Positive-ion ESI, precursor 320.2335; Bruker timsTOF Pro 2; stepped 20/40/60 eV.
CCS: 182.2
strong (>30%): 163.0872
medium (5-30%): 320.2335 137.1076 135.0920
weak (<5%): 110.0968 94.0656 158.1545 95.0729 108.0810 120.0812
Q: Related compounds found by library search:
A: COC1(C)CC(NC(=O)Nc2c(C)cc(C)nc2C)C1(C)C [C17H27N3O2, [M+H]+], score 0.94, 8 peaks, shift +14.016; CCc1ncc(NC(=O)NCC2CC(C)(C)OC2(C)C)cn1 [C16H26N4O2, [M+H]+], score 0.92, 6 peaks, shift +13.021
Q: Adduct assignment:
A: [M+H]+
Q: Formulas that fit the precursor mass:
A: C18H29N3O2 (+0.8 ppm), C14H25N9 (+9.2 ppm), C15H33N3O2S (-9.8 ppm); 10 CHNOPSFCl formulas within 10 ppm
Q: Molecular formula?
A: C18H29N3O2
Q: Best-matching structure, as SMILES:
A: Cc1cc(C)c(NC(=O)NC(C)(CO)C2CCCCC2)c(C)n1
